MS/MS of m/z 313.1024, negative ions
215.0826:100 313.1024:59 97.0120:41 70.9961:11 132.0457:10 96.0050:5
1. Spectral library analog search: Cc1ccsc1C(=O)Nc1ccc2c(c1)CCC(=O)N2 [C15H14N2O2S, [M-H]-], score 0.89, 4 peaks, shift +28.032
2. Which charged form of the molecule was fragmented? [M-H]-
3. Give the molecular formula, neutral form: C17H18N2O2S
4. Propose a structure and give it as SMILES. N(C(=O)c1sccc1C)c1cc(C(=O)NC2CC2)ccc1C
5. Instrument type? Bruker timsTOF Pro 2
6. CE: stepped 20/40/60 eV
7. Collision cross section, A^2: 180.2
